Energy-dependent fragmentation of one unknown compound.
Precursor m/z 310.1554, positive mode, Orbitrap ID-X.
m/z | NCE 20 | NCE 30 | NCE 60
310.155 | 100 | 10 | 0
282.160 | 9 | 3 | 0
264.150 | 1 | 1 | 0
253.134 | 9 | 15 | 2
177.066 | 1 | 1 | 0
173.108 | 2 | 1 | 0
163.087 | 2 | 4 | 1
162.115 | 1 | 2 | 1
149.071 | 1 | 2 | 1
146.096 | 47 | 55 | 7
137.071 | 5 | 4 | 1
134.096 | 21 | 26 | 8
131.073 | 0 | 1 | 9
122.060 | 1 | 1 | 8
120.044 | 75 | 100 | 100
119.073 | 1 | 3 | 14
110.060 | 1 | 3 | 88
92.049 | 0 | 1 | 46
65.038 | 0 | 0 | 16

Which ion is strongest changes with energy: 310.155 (C18H20N3O2+) at the low end, 120.044 (C7H6NO+) at the high end.
adduct: [M+H]+
formula: C18H19N3O2
smiles: Cc1ccc(N2CCN(C(=O)c3ccc(C)nc3)CC2=O)cc1
